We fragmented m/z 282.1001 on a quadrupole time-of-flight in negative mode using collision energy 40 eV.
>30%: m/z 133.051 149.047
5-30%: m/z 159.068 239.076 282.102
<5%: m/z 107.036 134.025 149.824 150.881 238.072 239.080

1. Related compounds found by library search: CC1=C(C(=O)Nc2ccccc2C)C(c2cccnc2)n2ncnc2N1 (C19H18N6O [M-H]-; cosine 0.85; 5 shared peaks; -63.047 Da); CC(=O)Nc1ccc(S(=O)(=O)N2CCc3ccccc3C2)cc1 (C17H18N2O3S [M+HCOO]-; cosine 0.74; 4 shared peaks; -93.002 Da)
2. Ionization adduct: [M-H]-
3. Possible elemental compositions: C14H13N5O2 (+1.6 ppm), C9H16F3N5S (-1.7 ppm), C9H14ClN9 (+4.6 ppm), C9H19FN3O4P (-8.3 ppm), C10H19ClFN3O3 (-8.9 ppm); 20 CHNOPSFCl formulas within 10 ppm
4. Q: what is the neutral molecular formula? C14H13N5O2
5. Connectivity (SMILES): n12ncnc1nc(C)cc2Oc1ccc(NC(C)=O)cc1
